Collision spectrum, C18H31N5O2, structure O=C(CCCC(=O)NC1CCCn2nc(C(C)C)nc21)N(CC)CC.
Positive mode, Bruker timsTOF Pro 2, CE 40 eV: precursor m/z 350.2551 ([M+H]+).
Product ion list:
72.0446	26
97.0766	22
100.0762	73
142.1233	999
164.1189	613
170.1181	340
Collision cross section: 183.3
